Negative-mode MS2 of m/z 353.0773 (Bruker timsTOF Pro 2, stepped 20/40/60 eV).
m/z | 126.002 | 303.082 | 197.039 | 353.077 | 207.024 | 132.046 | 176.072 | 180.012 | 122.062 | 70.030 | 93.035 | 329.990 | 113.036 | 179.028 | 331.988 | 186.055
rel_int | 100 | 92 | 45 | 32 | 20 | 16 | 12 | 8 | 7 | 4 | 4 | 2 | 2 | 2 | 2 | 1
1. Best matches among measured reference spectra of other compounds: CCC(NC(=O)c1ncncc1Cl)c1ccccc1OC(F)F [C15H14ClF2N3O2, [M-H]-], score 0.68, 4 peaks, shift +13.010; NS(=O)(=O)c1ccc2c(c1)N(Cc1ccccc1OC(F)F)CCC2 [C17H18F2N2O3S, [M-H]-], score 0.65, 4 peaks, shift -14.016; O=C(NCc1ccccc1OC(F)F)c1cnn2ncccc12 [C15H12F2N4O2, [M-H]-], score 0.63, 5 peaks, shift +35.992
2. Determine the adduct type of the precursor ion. [M-H]-
3. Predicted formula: C16H16F2N2O3S
4. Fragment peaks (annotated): 303.082 C15H15N2O3S-, 197.039 C8H9N2O2S-, 176.072 C10H10NO2-, 132.046 C8H6NO-, 126.002 C5H4NOS-
5. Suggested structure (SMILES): O=C(CCNC(=O)c1ccsc1)NCc1ccccc1OC(F)F
